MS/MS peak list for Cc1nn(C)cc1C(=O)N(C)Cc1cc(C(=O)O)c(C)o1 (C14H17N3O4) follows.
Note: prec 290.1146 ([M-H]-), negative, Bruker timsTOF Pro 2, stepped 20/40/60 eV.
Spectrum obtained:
95.060,14 (C5H7N2-) | 134.037,3 (C6H4N3O-) | 152.083,5 (C7H10N3O-) | 162.031,21 | 177.054,69 | 192.078,100 | 246.125,16 (C13H16N3O2-) | 290.116,8 (C14H16N3O4-)
Collision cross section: 180.5
